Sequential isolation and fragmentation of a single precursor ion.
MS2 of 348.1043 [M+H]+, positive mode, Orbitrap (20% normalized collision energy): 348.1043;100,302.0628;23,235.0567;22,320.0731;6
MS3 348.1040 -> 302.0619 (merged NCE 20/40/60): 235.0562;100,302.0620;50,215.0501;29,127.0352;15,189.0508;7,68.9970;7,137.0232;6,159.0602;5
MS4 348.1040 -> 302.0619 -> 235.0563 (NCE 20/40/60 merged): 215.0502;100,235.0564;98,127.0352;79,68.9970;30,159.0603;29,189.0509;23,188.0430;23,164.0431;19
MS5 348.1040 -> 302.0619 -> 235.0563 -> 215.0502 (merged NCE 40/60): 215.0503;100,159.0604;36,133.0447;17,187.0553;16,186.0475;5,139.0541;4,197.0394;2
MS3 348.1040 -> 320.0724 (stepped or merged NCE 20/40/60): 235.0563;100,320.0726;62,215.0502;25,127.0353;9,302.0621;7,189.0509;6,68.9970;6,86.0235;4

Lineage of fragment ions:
C18H16F2NO4+ -(C2H6O)-> C16H10F2NO3+ -(C3HNO)-> C13H9F2O2+ -(FH)-> C13H8FO2+
C18H16F2NO4+ -(C2H4)-> C16H12F2NO4+
Give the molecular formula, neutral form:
C18H15F2NO4
Chemical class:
Phenylpropanoids and polyketides / Neoflavonoids
Structure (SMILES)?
CCOC(=O)C1=C(N)Oc2cc(O)ccc2C1c1ccc(F)cc1F
